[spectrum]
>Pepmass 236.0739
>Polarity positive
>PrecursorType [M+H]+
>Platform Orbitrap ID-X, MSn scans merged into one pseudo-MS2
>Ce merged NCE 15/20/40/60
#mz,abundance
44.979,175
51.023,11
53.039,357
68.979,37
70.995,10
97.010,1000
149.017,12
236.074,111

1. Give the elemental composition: C12H13NO2S
2. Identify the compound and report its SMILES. Cc1cc(C(=O)O)c(C)n1Cc1cccs1
